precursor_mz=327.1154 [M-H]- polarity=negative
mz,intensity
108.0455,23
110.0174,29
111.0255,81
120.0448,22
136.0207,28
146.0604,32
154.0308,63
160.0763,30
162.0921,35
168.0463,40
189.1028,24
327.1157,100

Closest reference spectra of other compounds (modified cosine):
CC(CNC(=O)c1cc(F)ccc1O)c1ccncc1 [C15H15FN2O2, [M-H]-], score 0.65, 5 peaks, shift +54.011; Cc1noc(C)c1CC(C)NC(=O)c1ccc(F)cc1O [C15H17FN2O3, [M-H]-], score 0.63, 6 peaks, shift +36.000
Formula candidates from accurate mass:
C10H19ClF2N6O2 (+0.2 ppm), C18H17FN2O3 (+1.1 ppm), C16H14F2N6 (-6.5 ppm); 60 CHNOPSFCl formulas within 10 ppm
From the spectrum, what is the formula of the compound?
C18H17FN2O3
What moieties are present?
amide; phenol; benzene ring; pyridine; piperidine; aryl fluoride
Deduced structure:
O=C(c1ccc(F)cc1O)N1CC2CC(C1)c1cccc(=O)n1C2
Which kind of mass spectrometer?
Bruker timsTOF Pro 2
Which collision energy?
40 eV
CCS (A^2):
174.2
